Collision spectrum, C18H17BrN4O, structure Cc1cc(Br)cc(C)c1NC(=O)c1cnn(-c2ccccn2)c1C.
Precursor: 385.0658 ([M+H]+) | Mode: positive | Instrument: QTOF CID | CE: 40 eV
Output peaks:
(78.0352 42), (119.0614 33), (145.0404 61), (160.0879 60), (186.0669 1000), (385.0670 21)
